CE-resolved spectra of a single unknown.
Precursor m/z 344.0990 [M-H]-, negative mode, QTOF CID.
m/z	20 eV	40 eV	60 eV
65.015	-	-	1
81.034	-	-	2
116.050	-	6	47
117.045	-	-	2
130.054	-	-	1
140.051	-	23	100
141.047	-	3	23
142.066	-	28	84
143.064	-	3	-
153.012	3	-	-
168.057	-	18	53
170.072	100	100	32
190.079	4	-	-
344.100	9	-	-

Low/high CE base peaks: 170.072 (C10H8N3-) / 140.051 (C10H6N-).
fragments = 170.072 C10H8N3-, 168.057 C10H6N3-, 142.066 C10H8N-, 140.051 C10H6N-
formula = C16H16FN5OS
smiles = CC(NC(=O)Nc1ccnn1Cc1ccccc1F)c1nccs1
name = 3-{1-[(2-fluorophenyl)methyl]-1H-pyrazol-5-yl}-1-[1-(1,3-thiazol-2-yl)ethyl]urea
